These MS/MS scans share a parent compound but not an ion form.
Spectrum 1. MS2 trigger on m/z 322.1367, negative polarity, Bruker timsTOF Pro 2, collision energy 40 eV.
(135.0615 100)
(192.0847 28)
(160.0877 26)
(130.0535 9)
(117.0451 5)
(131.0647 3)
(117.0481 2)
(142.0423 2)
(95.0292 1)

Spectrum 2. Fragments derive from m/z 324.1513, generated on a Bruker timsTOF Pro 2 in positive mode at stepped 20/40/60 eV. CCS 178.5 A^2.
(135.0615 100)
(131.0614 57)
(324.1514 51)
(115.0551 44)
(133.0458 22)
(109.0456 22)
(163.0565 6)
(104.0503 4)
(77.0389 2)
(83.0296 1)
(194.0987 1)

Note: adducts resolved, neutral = 323.1440 from 322.1367 as [M-H]-, 323.1440 from 324.1513 as [M+H]+.
Provide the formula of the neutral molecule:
C19H18FN3O
Which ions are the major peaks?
from the [M+H]+ precursor, 163.0565 C10H8FO+, 135.0615 C9H8F+, 133.0458 C9H6F+, 109.0456 C7H6F+
Write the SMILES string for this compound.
C1CC1(C(=O)N(C)Cc1nc2ccccc2[nH]1)c1ccc(F)cc1
